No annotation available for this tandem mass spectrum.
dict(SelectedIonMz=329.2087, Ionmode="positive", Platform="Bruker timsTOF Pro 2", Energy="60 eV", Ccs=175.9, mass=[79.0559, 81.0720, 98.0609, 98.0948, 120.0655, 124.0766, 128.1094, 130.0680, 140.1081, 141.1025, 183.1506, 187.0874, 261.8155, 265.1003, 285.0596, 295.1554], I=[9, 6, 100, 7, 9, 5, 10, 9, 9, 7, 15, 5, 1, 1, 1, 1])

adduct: [M+H]+
formula: C17H24N6O
smiles: CC1CC(N)CCN1C(=O)CCCn1nnc(-c2ccccc2)n1
